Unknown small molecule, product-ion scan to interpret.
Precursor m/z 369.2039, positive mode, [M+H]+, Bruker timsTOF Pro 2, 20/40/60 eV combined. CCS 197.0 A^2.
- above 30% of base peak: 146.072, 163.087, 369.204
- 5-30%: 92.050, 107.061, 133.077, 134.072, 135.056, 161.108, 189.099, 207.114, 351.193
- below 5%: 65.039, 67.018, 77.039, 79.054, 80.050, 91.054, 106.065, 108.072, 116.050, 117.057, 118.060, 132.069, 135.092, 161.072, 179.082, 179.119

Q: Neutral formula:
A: C19H24N6O2
Q: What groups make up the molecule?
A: amide, pyridine, pyrazole
Q: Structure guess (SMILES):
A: C(NC(=O)c1c2c(nn1CC)C(C)OC(C)C2)c1nnc2ccc(C)cn12
